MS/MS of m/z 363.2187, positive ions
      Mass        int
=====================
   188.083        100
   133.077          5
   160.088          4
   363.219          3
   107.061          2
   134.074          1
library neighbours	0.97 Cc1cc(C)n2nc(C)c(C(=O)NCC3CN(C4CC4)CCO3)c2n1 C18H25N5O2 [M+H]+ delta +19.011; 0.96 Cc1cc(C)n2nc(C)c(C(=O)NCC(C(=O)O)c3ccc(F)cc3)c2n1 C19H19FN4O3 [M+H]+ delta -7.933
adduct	[M+H]+
formula	C22H26N4O
precursor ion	C22H27N4O+
smiles	Cc1ccc(C2CC(C)N(C(=O)c3c(C)nn4c(C)cc(C)nc34)C2)cc1
instrument	Bruker timsTOF Pro 2
collision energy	20/40/60 eV combined
ccs	195.2
